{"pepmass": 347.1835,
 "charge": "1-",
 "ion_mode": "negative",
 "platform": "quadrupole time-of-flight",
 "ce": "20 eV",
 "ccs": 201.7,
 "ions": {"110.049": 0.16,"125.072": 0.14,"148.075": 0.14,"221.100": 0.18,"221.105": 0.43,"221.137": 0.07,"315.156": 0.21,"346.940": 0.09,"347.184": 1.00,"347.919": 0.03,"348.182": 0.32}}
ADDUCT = [M-H]-
CANDIDATE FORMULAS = C16H24N6O3 (-0.6 ppm), C10H25N10O2P (+2.4 ppm), C16H29FN2O3S (+7.1 ppm); 35 CHNOPSFCl formulas within 10 ppm
FORMULA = C16H24N6O3
SMILES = COC1CC(c2nc(C)n[nH]2)N(C(=O)COc2c(C)nn(C)c2C)C1
